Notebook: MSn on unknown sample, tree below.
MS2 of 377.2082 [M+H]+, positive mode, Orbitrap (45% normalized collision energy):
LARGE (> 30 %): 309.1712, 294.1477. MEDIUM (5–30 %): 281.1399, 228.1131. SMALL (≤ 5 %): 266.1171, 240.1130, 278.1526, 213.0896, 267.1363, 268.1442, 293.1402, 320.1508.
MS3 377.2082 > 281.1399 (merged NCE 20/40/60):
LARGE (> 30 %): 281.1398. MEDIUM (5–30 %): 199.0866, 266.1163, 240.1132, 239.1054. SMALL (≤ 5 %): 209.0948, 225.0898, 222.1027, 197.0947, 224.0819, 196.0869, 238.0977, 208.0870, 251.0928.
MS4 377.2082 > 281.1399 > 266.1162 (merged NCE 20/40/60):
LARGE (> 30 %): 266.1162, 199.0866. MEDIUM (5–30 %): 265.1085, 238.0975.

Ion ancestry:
C21H25N6O+ -(C5H8N2)-> C16H17N4O+ -(CH3)-> C15H14N4O+
FORMULA: C21H24N6O
SMILES: O(C)c1ccccc1-c1c(C)nn2c(NCCCn3ccnc3)cc(C)nc12
